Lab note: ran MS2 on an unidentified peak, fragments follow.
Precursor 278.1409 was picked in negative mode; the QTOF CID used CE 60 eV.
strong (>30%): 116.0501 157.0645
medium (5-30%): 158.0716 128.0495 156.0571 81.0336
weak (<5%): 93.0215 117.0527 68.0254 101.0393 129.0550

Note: [M-H]- assumed; M = 278.1409 + 1.0073 = 279.1482 Da.
Accurate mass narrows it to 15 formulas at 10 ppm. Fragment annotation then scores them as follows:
C16H17N5 -0.8 ppm, 98%
C15H21NO4 +4.0 ppm, 99%
C13H18FN5O -4.9 ppm, 98%
C15H22ClN3 -7.3 ppm, 98%
C16H22FNS +8.9 ppm, 55%
Parsimony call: C16H17N5 (-0.8 ppm, RDBE 11) beats C15H21NO4, which covers the fragments equally but needs more heteroatom kinds.
Sub-formulas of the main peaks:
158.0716 C9H8N3-, loss of C7H8N2
157.0645 C9H7N3-, loss of C7H9N2
156.0571 C9H6N3-, loss of C7H10N2
116.0501 C8H6N-, loss of C8H10N4
93.0215 C3HN4-, loss of C13H15N
81.0336 C3H3N3-, loss of C13H13N2
Observed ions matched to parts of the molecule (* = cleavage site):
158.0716 *C(c1ccccc1)c1nnc[nH]1
157.0645 *C(c1ccccc1)c1nnc[nH]1
156.0571 *C(c1ccccc1)c1nnc[nH]1
116.0501 *CNC(*)c1ccccc1
Taken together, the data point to Cc1ncccc1CNC(c1ccccc1)c1nnc[nH]1 (C16H17N5).
